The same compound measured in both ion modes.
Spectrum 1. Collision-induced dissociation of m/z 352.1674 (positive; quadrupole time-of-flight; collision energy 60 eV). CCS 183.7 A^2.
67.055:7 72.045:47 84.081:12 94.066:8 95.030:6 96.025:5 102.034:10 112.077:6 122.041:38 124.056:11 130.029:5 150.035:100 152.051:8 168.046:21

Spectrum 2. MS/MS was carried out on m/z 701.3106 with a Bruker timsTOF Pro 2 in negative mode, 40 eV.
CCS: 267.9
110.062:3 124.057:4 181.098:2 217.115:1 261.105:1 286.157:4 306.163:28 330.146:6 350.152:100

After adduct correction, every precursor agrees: 351.1601 from 352.1674 as [M+H]+; 351.1589 from 701.3106 as [2M-H]-.
formula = C17H22FN3O4
fragments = from the [M+H]+ precursor, 168.046 C8H7FNO2+; 150.035 C8H5FNO+; 122.041 C7H5FN+; 84.081 C5H10N+; 72.045 C3H6NO+
smiles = CN(C)C(=O)N1CCC(C(=O)Nc2cc(C(=O)O)c(C)cc2F)CC1
